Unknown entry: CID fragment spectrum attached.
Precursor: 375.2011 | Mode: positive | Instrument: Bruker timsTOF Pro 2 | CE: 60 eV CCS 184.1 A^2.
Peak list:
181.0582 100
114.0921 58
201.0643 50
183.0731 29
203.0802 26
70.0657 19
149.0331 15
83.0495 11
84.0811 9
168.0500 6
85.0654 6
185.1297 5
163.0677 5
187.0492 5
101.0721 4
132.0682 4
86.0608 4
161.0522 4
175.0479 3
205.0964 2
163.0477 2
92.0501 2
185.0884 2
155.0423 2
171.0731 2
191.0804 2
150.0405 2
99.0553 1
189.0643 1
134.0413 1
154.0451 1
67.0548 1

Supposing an [M+H]+ ion, M works out to 375.2011 - 1.0073 = 374.1938 Da.
Accurate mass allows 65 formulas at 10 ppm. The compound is C17H25F3N4O2 (+2.3 ppm, 6 rings plus double bonds).
Peak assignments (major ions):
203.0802 C9H10F3N2+, loss of C8H16N2O2
201.0643 C9H8F3N2+, loss of C8H18N2O2
183.0731 C9H9F2N2+, loss of C8H17FN2O2
114.0921 C6H12NO+, loss of C11H14F3N3O
70.0657 C4H8N+, loss of C13H18F3N3O2
Pieces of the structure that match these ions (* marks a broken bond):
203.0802 *CC1CCc2nc(C(F)(F)F)cn2C1
201.0643 *CC1CCc2nc(C(F)(F)F)cn2C1
Record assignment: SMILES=CN(CC(=O)NC1CCOCC1)CC1CCc2nc(C(F)(F)F)cn2C1; formula=C17H25F3N4O2
